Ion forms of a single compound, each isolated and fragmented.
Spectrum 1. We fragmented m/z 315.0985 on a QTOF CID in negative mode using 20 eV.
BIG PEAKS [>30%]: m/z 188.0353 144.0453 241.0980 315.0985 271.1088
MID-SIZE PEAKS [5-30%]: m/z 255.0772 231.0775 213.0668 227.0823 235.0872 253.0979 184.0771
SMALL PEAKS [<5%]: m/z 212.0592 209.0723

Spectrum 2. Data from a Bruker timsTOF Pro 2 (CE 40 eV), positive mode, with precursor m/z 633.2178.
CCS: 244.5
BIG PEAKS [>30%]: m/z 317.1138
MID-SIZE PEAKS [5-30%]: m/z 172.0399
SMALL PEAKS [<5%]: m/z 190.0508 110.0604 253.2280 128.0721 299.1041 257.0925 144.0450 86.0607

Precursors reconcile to 316.1058 from 315.0985 as [M-H]-, 316.1053 from 633.2178 as [2M+H]+.
{"formula": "C16H16N2O5", "fragments": "from the [M-H]- precursor, 271.1088 C15H15N2O3-; 255.0772 C14H11N2O3-; 241.0980 C14H13N2O2-; 231.0775 C12H11N2O3-; 144.0453 C9H6NO-", "smiles": "O=C(O)CC1CN(C(=O)c2cc3ccccc3c(=O)[nH]2)CCO1"}
